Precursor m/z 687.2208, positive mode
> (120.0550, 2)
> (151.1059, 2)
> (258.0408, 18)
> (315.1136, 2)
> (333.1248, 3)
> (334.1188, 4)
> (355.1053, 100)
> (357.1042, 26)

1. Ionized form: [2M+Na]+
2. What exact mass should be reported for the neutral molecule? 332.1152
3. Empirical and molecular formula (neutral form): C15H17ClN6O
4. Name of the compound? 5-chloro-6-{3-hydroxy-3-[(4-methyl-4H-1,2,4-triazol-3-yl)methyl]piperidin-1-yl}pyridine-3-carbonitrile
5. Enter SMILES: Cn1cnnc1CC1(O)CCCN(c2ncc(C#N)cc2Cl)C1
6. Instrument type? Bruker timsTOF Pro 2
7. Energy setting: 60 eV
8. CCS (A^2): 242.8
